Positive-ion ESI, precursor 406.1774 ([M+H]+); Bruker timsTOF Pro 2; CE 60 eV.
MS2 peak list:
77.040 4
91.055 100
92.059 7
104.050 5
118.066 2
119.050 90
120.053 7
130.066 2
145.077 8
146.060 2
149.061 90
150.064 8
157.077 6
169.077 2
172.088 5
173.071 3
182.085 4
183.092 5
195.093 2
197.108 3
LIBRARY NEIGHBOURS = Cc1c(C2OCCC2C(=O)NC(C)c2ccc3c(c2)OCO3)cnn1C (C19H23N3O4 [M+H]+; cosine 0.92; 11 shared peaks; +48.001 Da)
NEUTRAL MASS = 405.1689
CANDIDATE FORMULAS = C23H23N3O4 (+3.1 ppm), C15H30F2NO7P (-6.6 ppm), C23H26F3NS (-9.1 ppm), C17H25F6NO3 (-9.2 ppm); 120 CHNOPSFCl formulas within 10 ppm
FORMULA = C23H23N3O4
FRAGMENTS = 157.077 C10H9N2+; 149.061 C9H9O2+; 145.077 C9H9N2+; 119.050 C8H7O+; 91.055 C7H7+
DIAGNOSTIC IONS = 91.055 = benzyl/tropylium; 77.040 = phenyl
SMILES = CC(NC(=O)C1CCOC1c1cnn(-c2ccccc2)c1)c1ccc2c(c1)OCO2
